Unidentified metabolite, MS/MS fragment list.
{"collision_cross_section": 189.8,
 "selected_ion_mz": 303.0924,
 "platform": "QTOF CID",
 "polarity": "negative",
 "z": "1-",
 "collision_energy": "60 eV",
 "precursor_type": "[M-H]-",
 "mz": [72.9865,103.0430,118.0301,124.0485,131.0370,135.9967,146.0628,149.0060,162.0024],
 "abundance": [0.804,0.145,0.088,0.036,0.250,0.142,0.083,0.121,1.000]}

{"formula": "C14H16N4O2S", "groups": "methoxy; urea; benzene ring", "smiles": "C=CCNC(=O)Nc1nnc(Cc2cccc(OC)c2)s1"}
